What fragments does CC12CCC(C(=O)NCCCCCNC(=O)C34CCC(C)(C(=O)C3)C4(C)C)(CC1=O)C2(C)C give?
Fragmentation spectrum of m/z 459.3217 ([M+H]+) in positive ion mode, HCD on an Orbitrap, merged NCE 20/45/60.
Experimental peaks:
+++ (over 30%) at m/z 81.0695 / 123.1165 / 459.3215.
++ (5 to 30%) at m/z 67.0539 / 86.0961 / 179.1066 / 264.1956.
+ (up to 5%) at m/z 95.0851.
